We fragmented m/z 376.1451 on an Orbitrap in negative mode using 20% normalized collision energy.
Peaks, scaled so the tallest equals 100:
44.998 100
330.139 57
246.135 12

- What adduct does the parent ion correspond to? [M+HCOO]-
- Candidate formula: C16H21N5OS
- Report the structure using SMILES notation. Cc1nc(NCCNC(=O)c2cccs2)cc(N2CCCC2)n1
